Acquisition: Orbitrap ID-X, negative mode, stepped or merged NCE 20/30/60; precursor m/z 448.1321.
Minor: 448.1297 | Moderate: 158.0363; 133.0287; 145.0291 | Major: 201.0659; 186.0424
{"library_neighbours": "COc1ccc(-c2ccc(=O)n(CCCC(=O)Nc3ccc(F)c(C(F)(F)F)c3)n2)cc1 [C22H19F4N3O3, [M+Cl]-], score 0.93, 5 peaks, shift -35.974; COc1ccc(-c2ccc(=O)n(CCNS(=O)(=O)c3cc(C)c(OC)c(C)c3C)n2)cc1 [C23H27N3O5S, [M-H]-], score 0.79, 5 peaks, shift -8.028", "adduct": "[M-H]-", "formula": "C24H23N3O4S", "smiles": "CNC(=O)c1c(NC(=O)c2ccc(-c3ccccc3)cc2)sc2c1CCN(C(=O)OC)C2"}
